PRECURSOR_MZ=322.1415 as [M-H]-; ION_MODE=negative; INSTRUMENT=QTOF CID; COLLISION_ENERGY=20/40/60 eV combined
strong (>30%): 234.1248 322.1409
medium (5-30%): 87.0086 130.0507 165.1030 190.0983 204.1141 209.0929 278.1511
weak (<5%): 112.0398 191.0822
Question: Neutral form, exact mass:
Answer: 323.1481
Question: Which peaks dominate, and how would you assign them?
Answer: 278.1511 C14H20N3O3-, 234.1248 C12H16N3O2-, 204.1141 C11H14N3O-, 165.1030 C9H13N2O-, 130.0507 C5H8NO3-
Question: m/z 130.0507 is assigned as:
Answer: C5H8NO3-
Question: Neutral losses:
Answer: CO2 (carbon dioxide) to 278.1511
Question: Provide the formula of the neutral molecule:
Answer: C15H21N3O5
Question: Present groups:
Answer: carboxylic acid; amide; morpholine; pyrimidine
Question: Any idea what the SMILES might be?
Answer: c1(C(C)(C)C)nc(C)c(C(=O)N2CCOC(C(=O)O)C2)c(=O)[nH]1
